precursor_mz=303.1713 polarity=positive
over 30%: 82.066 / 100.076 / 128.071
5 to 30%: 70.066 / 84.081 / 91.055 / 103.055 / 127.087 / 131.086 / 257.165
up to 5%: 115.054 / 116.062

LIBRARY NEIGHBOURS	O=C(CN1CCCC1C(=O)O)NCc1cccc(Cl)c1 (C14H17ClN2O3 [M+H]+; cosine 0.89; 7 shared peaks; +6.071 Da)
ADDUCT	[M+H]+
FORMULA	C17H22N2O3
PRECURSOR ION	C17H23N2O3+
FRAGMENTS	131.086 C10H11+; 128.071 C6H10NO2+; 103.055 C8H7+; 100.076 C5H10NO+; 82.066 C5H8N+
SMILES	C1CC1(CNC(=O)CN1CCCC1C(=O)O)c1ccccc1
NAME	1-({[(1-phenylcyclopropyl)methyl]carbamoyl}methyl)pyrrolidine-2-carboxylic acid
INSTRUMENT	Bruker timsTOF Pro 2
COLLISION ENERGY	40 eV
CCS	173.3
